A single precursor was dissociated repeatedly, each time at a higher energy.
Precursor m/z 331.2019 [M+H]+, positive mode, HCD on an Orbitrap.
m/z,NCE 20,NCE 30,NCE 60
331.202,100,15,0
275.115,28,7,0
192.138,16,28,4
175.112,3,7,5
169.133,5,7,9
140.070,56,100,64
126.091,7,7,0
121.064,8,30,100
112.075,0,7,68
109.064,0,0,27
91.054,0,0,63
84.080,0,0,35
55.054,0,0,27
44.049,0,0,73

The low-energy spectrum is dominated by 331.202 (C19H27N2O3+), the high-energy spectrum by 121.064 (C8H9O+).
Fragments: 192.138 C12H18NO+, 140.070 C7H10NO2+, 121.064 C8H9O+, 112.075 C6H10NO+, 109.064 C7H9O+, 91.054 C7H7+, 84.080 C5H10N+, 55.054 C4H7+
Formula: C19H26N2O3
Smiles: COc1ccccc1CC1CCCN1C(=O)C1CCN(C)C(=O)C1
